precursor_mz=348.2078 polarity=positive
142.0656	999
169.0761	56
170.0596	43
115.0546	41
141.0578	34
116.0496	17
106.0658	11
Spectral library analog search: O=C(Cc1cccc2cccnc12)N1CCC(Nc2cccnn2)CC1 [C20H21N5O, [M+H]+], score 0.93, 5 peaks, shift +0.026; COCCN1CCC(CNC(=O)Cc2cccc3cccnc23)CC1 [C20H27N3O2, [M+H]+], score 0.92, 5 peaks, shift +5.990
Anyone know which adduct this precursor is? [M+H]+
exact_mass_neutral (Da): 347.1998
What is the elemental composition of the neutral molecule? C22H25N3O
Major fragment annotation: 170.0596 C11H8NO+; 169.0761 C11H9N2+; 142.0656 C10H8N+
From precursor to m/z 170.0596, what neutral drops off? C11H18N2
Compound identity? N-{3-[ethyl(phenyl)amino]propyl}-2-(quinolin-8-yl)acetamide
Any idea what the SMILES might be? CCN(CCCNC(=O)Cc1cccc2cccnc12)c1ccccc1
Which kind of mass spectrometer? Bruker timsTOF Pro 2
CE: 60 eV
CCS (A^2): 181.8
